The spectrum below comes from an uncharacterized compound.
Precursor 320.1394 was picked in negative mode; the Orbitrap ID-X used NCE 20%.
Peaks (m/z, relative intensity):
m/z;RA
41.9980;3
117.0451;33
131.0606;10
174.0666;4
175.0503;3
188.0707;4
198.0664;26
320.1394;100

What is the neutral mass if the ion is [M-H]-? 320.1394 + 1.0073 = 321.1467 Da.
Within 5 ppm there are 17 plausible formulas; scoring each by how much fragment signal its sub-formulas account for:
C12H16FN9O +1.5 ppm, 92%
C19H19N3O2 -3.3 ppm, 100%
C10H21FN7O2P -3.6 ppm, 96%
Assigned: C19H19N3O2; ppm error -3.3; rings + double bonds 12.
Given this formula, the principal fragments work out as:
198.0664 C11H8N3O-, loss of C8H10O
188.0707 C11H10NO2-, loss of C8H8N2
174.0666 C9H8N3O-, loss of C10H10O
131.0606 C8H7N2-, loss of C11H11NO2
117.0451 C7H5N2-, loss of C12H13NO2
Structure: O=C(Cn1cnc2ccccc21)NCC1Cc2ccccc2CO1 (C19H19N3O2).
